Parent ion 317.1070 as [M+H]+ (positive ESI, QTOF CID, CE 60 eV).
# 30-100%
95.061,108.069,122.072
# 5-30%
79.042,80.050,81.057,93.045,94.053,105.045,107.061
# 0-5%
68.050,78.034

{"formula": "C15H16N4O2S", "smiles": "Cc1cc(C#N)ccc1S(=O)(=O)Nc1cnccc1N(C)C", "name": "4-cyano-N-[4-(dimethylamino)pyridin-3-yl]-2-methylbenzene-1-sulfonamide"}
